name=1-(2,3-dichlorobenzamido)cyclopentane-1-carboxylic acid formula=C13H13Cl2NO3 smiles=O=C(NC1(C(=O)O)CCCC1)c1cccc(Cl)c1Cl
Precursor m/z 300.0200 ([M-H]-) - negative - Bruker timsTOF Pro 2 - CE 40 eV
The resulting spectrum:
strong (>30%): 111.045 [C6H7O2-] 220.053 [C12H11ClNO-]
medium (5-30%): 102.034 [C7H4N-] 111.000 [C6H4Cl-] 154.050 [C7H8NO3-] 191.014 254.015 [C12H10Cl2NO-]
Collision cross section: 168.7
